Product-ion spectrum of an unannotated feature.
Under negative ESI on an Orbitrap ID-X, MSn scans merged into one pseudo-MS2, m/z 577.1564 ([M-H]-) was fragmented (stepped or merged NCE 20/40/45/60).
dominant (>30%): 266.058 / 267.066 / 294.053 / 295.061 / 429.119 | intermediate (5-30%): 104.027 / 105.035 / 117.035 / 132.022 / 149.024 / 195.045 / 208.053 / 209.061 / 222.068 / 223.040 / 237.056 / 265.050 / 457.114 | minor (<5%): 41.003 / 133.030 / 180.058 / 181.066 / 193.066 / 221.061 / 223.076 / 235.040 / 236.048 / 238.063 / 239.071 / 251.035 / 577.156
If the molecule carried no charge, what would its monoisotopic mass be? 578.1636. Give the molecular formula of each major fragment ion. 294.053 C17H10O5-, 267.066 C16H11O4-, 266.058 C16H10O4-. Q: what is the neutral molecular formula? C27H30O14. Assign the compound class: Isoflavonoids. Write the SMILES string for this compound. O=c1c(-c2ccc(OC3OC(CO)C(O)C(O)C3O)cc2)coc2c(C3OC(CO)C(O)C(O)C3O)c(O)ccc12.
